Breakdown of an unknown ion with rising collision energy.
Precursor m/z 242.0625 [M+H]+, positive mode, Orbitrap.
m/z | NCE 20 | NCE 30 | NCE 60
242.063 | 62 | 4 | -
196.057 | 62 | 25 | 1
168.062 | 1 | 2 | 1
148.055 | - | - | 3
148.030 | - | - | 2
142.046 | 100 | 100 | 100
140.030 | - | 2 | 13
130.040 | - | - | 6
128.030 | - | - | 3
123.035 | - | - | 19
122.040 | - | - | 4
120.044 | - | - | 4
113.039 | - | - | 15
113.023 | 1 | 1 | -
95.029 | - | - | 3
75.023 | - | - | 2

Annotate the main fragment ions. 196.057 C10H8F2NO+, 142.046 C7H6F2N+, 140.030 C7H4F2N+. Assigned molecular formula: C11H9F2NO3. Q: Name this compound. 1-(2,6-difluorophenyl)-5-oxopyrrolidine-3-carboxylic acid. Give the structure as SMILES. O=C(O)C1CC(=O)N(c2c(F)cccc2F)C1.
